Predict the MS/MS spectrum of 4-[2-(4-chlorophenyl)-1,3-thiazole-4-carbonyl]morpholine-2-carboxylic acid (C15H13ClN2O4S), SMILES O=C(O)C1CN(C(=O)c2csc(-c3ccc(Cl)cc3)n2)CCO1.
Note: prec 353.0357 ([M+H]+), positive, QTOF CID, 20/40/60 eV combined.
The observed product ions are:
mz,intensity,formula
86.0606,6,C4H8NO+
150.0116,18,
159.0145,6,
166.9724,2,
193.9833,29,C9H5ClNS+
221.9785,100,C10H5ClNOS+
239.9892,15,
307.0304,22,C14H12ClN2O2S+
353.0357,58,C15H14ClN2O4S+
CCS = 177.1
